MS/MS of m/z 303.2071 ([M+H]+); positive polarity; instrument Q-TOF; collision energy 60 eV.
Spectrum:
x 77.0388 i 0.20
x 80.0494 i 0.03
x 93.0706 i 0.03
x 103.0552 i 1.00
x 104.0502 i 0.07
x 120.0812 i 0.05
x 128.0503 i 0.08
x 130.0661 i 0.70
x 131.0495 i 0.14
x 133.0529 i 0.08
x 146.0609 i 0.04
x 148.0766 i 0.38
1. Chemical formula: C18H26N2O2
2. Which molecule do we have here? 3-cyclohexyl-N-(2-oxo-1,2,5,6,7,8-hexahydroquinolin-5-yl)propanamide
3. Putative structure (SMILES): O=C(CCC1CCCCC1)NC1CCCc2[nH]c(=O)ccc21
